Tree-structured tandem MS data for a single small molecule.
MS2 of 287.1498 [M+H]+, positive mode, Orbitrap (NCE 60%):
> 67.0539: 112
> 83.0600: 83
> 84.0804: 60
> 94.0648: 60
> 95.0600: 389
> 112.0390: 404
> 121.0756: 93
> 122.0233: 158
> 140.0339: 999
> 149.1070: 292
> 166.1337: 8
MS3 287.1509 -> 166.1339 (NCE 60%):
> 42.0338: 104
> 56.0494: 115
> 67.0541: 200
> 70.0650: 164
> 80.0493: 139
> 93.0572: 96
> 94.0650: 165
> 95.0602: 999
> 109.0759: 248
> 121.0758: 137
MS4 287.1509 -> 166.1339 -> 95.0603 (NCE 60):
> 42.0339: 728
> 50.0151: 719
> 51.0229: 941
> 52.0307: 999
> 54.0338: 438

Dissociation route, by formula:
C15H19N4O2+ -(C6H3NO2)-> C9H16N3+ -(C4H9N)-> C5H7N2+
Formula	C15H18N4O2
Smiles	Cn1nccc1C1CCCCN1C(=O)c1ccc[nH]c1=O
